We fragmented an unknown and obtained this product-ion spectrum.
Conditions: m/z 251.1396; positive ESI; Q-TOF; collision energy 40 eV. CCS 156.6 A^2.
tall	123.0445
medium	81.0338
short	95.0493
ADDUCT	[M+H]+
FORMULA	C13H18N2O3
SMILES	Cc1cc(C(=O)N2CCC(C(N)=O)CC2)c(C)o1
